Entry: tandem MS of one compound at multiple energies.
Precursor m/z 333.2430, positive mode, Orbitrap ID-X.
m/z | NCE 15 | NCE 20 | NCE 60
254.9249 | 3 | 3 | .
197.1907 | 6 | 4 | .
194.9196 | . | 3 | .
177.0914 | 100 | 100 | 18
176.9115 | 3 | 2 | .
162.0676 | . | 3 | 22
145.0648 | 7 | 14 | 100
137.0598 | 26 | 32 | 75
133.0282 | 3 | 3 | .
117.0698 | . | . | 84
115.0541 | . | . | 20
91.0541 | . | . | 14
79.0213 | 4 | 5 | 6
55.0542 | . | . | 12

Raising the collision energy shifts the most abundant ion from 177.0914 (C11H13O2+) to 145.0648 (C10H9O+).
How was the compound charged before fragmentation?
[M+H-H2O]+
Identify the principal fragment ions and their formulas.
177.0914 C11H13O2+, 162.0676 C10H10O2+, 145.0648 C10H9O+, 137.0598 C8H9O2+, 117.0698 C9H9+, 115.0541 C9H7+, 91.0541 C7H7+, 55.0542 C4H7+
Provide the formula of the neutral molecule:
C21H34O4
Structural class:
Phenols / Methoxyphenols
Output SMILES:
CCCCCCCCCC(O)CC(=O)CCc1ccc(O)c(OC)c1
Common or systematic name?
10-Gingerol
Detected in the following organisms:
Zingiber officinale, Zingiber zerumbet
